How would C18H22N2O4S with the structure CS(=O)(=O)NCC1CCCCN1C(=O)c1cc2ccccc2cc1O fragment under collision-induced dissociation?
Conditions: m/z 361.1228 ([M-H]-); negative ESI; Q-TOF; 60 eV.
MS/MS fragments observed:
Dominant [above 30% of base peak]: 78.9733	93.9970	143.0507
Intermediate [5-30%]: 115.0550	283.1452
Minor [below 5%]: 114.0469	191.0855
Ion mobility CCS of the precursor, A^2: 185.2
